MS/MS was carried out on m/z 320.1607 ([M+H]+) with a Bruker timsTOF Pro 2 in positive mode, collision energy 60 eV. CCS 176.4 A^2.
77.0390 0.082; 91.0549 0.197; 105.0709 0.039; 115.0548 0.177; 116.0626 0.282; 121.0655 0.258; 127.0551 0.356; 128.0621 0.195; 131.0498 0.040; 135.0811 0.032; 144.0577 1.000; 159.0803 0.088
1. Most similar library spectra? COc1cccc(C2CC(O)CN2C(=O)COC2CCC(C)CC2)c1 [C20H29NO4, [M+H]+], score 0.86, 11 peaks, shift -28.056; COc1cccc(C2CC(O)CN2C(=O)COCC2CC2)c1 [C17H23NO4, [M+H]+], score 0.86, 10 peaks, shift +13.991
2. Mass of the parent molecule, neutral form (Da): 319.1532
3. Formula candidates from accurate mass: C16H21N3O4 (+0.7 ppm), C12H25F3NO3P (+3.2 ppm), C10H22N7O3P (+3.9 ppm), C11H21F4N3O3 (+4.8 ppm), C16H21F4NO (-7.8 ppm); 31 CHNOPSFCl formulas within 10 ppm
4. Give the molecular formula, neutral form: C16H21N3O4
5. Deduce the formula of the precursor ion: C16H22N3O4+
6. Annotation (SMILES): COCc1noc(CN2CC(O)CC2c2cccc(OC)c2)n1
